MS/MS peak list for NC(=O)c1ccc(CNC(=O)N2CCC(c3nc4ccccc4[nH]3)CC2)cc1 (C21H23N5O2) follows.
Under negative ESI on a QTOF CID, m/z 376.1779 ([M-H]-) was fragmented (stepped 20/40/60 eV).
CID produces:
200.1195 999
198.1036 55
143.0614 28
Collision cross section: 185.8
